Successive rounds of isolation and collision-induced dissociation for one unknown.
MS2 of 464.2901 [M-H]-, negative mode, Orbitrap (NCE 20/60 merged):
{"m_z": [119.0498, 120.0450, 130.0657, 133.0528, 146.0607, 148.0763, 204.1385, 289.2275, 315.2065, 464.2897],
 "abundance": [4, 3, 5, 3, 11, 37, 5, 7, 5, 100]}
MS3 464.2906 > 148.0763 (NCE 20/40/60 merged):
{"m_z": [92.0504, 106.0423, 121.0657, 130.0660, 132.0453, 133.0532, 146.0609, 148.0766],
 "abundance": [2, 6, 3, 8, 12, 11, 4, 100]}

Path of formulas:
C28H38N3O3- -(C19H28N2O2)-> C9H10NO-
Which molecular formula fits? C28H39N3O3. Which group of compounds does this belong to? Phenylpiperidines. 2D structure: CC(C)C(CN1CCC(C)(c2cccc(O)c2)C(C)C1)NC(=O)C1Cc2ccc(O)cc2CN1. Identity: JDTic.
